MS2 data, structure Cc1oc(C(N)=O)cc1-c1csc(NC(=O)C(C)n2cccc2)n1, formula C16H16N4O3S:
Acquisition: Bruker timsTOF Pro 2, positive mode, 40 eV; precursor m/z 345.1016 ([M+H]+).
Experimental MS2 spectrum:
mz,intensity,formula
94.066,100,C6H8N+
224.049,12,C9H10N3O2S+
250.065,11,C11H12N3O2S+
181.044,10,C8H9N2OS+
179.028,7,C8H7N2OS+
78.035,6,C5H4N+
207.060,5,C10H11N2OS+
207.022,4,C9H7N2O2S+
205.044,4,C10H9N2OS+
93.058,3,C6H7N+
111.027,3,
122.060,2,C7H8NO+
